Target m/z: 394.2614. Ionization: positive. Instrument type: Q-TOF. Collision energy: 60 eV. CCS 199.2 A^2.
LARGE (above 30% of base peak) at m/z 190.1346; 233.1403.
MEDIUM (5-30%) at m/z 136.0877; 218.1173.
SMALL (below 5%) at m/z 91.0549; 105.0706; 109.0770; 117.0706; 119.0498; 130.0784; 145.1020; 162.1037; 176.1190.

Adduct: [M+H]+
Formula: C23H31N5O
Rdbe: 11
Groups: urea; benzene ring; piperidine; pyrrolidine; pyrimidine
Smiles: CCc1cc(N2CCC(NC(=O)N3CCCC3c3ccccc3C)CC2)ncn1
Name: N-[1-(6-ethylpyrimidin-4-yl)piperidin-4-yl]-2-(2-methylphenyl)pyrrolidine-1-carboxamide
